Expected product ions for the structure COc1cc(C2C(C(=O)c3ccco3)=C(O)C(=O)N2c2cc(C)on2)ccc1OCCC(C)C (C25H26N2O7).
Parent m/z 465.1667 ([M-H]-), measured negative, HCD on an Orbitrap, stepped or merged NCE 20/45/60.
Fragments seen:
>30%: 199.039 / 214.062 / 227.033 / 465.165
5-30%: 41.998 / 82.029 / 135.008 / 155.049 / 171.044 / 183.044 / 198.031 / 211.039 / 213.054 / 226.026 / 226.062 / 241.049 / 242.057 / 255.028 / 270.052 / 313.142
